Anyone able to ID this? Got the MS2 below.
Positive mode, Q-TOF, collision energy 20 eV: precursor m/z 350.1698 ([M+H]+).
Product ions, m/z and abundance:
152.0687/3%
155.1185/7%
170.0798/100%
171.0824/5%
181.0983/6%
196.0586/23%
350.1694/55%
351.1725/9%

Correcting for [M+H]+, the parent compound comes out at 350.1698 - 1.0073 = 349.1625 Da.
Of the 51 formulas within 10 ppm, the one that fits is C15H22F3N3O3 (+3.4 ppm, RDBE 5).
Product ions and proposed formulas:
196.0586 C7H9F3NO2+, loss of C8H14N2O
170.0798 C6H11F3NO+, loss of C9H12N2O2
155.1185 C8H15N2O+, loss of C7H8F3NO2
So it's c1(C)onc(C)c1CCCNC(=O)N1CCC(O)(C(F)(F)F)CC1, which fits C15H22F3N3O3.
